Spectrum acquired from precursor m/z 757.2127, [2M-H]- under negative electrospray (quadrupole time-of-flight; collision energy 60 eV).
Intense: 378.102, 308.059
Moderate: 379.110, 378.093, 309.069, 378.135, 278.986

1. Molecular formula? C19H17N5O2S
